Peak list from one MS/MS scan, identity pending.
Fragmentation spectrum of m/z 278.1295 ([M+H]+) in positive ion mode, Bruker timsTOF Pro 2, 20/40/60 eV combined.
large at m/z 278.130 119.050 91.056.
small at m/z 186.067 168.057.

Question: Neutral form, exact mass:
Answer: 277.1215
Question: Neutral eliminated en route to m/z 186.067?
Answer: C7H8
Question: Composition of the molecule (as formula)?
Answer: C17H15N3O
Question: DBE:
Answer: 12
Question: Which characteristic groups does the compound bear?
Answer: amide, benzene ring, pyrazole
Question: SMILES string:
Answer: c1(NC(=O)c2ccccc2C)c[nH]nc1-c1ccccc1
